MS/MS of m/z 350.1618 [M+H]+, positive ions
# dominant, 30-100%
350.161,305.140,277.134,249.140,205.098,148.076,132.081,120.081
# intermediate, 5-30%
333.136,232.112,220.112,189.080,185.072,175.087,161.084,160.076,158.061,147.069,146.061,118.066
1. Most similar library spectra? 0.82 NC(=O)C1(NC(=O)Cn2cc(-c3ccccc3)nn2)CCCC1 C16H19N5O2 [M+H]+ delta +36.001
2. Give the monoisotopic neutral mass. 349.1539
3. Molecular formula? C19H19N5O2
4. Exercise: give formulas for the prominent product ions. 305.140 C18H17N4O+, 205.098 C11H13N2O2+, 148.076 C9H10NO+, 132.081 C9H10N+, 120.081 C8H10N+
5. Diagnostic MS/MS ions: 120.081 = phenylalanine immonium
6. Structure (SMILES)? NC(=O)C(Cc1ccccc1)NC(=O)Cn1cc(-c2ccccc2)nn1
7. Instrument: Bruker timsTOF Pro 2
8. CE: 20 eV
9. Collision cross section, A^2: 187.5
